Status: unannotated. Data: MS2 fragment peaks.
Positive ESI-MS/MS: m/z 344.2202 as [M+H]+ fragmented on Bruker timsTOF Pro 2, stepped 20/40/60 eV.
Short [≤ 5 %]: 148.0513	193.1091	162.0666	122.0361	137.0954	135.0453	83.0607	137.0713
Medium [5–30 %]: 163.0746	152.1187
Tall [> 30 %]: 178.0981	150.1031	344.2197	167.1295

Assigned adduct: [M+H]+. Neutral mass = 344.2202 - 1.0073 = 343.2129 Da.
Elemental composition C17H25N7O (+2.5 ppm, RDBE 9), picked from 23 formulas within 10 ppm.
Product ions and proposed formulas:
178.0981 C9H12N3O+, loss of C8H14N4
167.1295 C8H15N4+, loss of C9H11N3O
152.1187 C8H14N3+, loss of C9H12N4O
150.1031 C8H12N3+, loss of C9H14N4O
148.0513 C7H6N3O+, loss of C10H20N4
The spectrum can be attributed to 1-(2-tert-butylpyrimidin-5-yl)-3-{2-ethyl-5H,6H,7H,8H-[1,2,4]triazolo[1,5-a]pyridin-8-yl}urea, C17H25N7O, CCc1nc2n(n1)CCCC2NC(=O)Nc1cnc(C(C)(C)C)nc1.
